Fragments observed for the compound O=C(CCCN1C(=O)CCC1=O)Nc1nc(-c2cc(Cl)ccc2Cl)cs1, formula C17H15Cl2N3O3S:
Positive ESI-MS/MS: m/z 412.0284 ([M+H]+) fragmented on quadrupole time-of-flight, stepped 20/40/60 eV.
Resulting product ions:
244.971 <100> C9H7Cl2N2S+; 140.071 <79> C7H10NO2+;
412.029 <51> C17H16Cl2N3O3S+; 168.066 <31> C8H10NO3+;
86.060 <21> C4H8NO+; 167.980 <18>;
210.002 <18>
Collision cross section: 194.5
